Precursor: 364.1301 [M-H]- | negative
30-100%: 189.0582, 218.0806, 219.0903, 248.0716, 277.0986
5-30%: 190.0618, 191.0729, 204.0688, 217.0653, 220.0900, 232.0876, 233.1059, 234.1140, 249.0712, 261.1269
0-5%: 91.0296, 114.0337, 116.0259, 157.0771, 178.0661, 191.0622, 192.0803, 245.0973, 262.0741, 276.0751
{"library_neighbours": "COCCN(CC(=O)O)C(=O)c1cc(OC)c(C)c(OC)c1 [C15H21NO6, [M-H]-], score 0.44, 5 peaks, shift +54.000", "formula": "C20H19N3O4", "precursor_ion": "C20H18N3O4-", "fragments": "277.0986 C17H13N2O2-, 232.0876 C15H10N3-", "smiles": "COC(=O)c1ccc(C=Cc2cc(C(=O)O)c3cnn(C(C)C)c3n2)cc1", "instrument": "Bruker timsTOF Pro 2", "collision_energy": "60 eV", "ccs": "205.3"}
